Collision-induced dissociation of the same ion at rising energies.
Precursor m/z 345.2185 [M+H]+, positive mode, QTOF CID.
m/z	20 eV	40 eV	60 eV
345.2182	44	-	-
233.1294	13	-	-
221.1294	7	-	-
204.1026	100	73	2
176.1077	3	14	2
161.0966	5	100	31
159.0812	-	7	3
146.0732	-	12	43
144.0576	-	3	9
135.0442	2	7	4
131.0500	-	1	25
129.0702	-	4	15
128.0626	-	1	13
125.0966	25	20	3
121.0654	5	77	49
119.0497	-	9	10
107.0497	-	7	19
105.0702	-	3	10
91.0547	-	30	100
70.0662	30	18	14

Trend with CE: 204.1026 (C12H14NO2+) dominant early, 91.0547 (C7H7+) dominant late.
- What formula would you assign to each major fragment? 233.1294 C13H17N2O2+, 204.1026 C12H14NO2+, 176.1077 C11H14NO+, 161.0966 C11H13O+, 146.0732 C10H10O+, 131.0500 C9H7O+, 129.0702 C10H9+, 128.0626 C10H8+
- Neutral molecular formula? C20H28N2O3
- Resolved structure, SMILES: c1ccc(OC)c(C2CCCN2C(=O)NCC2CCOC2C(=C)C)c1
